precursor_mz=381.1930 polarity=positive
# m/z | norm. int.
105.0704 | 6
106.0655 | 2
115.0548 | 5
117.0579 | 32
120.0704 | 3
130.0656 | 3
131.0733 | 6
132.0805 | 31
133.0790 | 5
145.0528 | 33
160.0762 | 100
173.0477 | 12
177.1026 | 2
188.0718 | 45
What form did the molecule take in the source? [M+H]+. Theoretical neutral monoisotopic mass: 380.1848. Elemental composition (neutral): C21H24N4O3. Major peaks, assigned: 188.0718 C11H10NO2+; 160.0762 C10H10NO+; 117.0579 C8H7N+. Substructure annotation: amide; lactam; benzene ring; pyridine; morpholine. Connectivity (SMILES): CC1(C)C(=O)Nc2cc(C(=O)NCc3cccc(N4CCOCC4)n3)ccc21. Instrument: Bruker timsTOF Pro 2. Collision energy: 60 eV. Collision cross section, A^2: 200.2.
